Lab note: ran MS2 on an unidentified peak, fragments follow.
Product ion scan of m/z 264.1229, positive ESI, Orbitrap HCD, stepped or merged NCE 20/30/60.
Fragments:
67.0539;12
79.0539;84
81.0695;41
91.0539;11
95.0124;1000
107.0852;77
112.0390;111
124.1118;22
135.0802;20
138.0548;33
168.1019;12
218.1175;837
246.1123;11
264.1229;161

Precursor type [M+H]+; M(neutral) = 264.1229 - 1.0073 = 263.1156 Da.
9 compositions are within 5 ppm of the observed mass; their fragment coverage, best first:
C14H17NO4 -0.5 ppm, 100%
C7H17N7O2S -3.1 ppm, 95%
C8H18N5O3P +3.4 ppm, 63%
Result: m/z 107.0852 explained (C8H11+, C14H17NO4); not explained (C7H17N7O2S).
Fragment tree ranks C14H17NO4 first (-0.5 ppm, RDBE 7).
Assigned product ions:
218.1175 C13H16NO2+, loss of formic acid (or H2O + CO) (CH2O2)
138.0548 C7H8NO2+, loss of C7H10O2
112.0390 C5H6NO2+, loss of C9H12O2
107.0852 C8H11+, loss of C6H7NO4
95.0124 C5H3O2+, loss of C9H15NO2
81.0695 C6H9+, loss of C8H9NO4
79.0539 C6H7+, loss of C8H11NO4
Q: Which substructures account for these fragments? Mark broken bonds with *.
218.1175 *C1CC2CCCCC2N1C(=O)c1ccco1
95.0124 *C(=O)c1ccco1
81.0695 *C1CCCCC1*
79.0539 *C1CCCCC1*
The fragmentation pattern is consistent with O=C(O)C1CC2CCCCC2N1C(=O)c1ccco1, formula C14H17NO4.
